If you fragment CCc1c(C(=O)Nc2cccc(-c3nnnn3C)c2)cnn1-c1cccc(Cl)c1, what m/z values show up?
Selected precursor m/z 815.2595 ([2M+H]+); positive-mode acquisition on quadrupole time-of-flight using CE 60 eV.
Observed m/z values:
Ion m/z,int
233.0479,100
207.0688,39
365.1162,33
380.1265,22
351.0998,16
408.1327,13
174.0661,4
253.1090,4
166.0421,2
